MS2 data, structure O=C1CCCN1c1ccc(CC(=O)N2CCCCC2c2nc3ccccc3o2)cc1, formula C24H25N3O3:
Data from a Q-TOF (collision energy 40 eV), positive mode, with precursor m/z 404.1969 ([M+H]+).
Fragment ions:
big peaks [above 30% of base peak]	84.082 120.045 174.092
mid-size peaks [5-30%]	202.087
small peaks [below 5%]	106.066 186.092 203.119
Collision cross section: 191.3
